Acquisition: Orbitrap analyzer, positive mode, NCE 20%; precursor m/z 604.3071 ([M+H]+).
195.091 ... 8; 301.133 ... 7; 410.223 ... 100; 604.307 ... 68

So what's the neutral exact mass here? 603.2998
Candidate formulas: C40H37N5O (0.0 ppm), C22H46ClN7O10 (+0.6 ppm), C32H46F5NS2 (+1.1 ppm), C30H43F2N7S2 (+1.5 ppm), C27H51ClFNO8S (-1.6 ppm); 184 CHNOPSFCl formulas within 5 ppm
Which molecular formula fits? C40H37N5O
Class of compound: Phenylbenzimidazoles
What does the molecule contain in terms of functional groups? secondary amine, benzene ring, piperidine, imidazole
Compound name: Deltarasin
Structure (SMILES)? c1(-c2ccccc2)nc2ccccc2n1C(COc1ccc(-c2nc3ccccc3n2Cc2ccccc2)cc1)C1CCNCC1
